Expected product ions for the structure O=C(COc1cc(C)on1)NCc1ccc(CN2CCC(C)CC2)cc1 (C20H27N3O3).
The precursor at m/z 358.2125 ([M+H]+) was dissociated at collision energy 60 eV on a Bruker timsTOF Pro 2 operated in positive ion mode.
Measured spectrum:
91.055 <1000>(C7H7+) 105.071 <61>(C8H9+) 115.055 <404>(C9H7+) 117.058 <140>(C8H7N+) 117.071 <70>(C9H9+) 118.066 <387>(C8H8N+) 130.066 <27>(C9H8N+) 131.073 <22>(C9H9N+) 132.081 <121>(C9H10N+) 143.050 <25>(C10H7O+) 160.076 <42>(C10H10NO+)
